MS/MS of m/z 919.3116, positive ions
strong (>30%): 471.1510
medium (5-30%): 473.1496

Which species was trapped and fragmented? [2M+Na]+. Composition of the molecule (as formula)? C21H28N4O3S2. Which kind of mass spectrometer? Bruker timsTOF Pro 2. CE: 40 eV. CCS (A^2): 289.3.
